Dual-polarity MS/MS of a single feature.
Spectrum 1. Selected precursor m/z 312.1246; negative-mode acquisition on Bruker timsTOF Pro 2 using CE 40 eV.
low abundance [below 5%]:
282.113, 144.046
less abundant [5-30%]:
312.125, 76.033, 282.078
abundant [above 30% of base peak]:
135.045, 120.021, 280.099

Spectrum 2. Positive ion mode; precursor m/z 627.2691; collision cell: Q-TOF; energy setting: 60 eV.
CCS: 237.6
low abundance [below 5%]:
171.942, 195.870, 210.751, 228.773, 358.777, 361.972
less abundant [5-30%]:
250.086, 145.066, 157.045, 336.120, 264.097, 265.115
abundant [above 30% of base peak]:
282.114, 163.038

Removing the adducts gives 313.1319 from 312.1246 as [M-H]-; 313.1309 from 627.2691 as [2M+H]+.
{"formula": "C18H19NO4", "fragments": "from the [2M+H]+ precursor, 282.114 C17H16NO3+; 250.086 C16H12NO2+; 163.038 C9H7O3+", "smiles": "CC(OC)c1cccc(NC(=O)c2cccc(C(=O)OC)c2)c1"}
